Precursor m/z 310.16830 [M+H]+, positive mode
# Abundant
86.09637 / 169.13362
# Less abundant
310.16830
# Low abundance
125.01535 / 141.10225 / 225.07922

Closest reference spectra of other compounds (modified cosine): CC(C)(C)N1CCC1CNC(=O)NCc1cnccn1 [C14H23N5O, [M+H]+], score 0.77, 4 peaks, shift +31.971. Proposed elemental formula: C16H24ClN3O. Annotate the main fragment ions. 225.07922 C11H14ClN2O+; 169.13362 C9H17N2O+; 86.09637 C5H12N+. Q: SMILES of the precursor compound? NC(CCNCc1ccc(Cl)cc1)C(=O)N1CCCCC1. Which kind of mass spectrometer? Orbitrap ID-X. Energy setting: NCE 20.
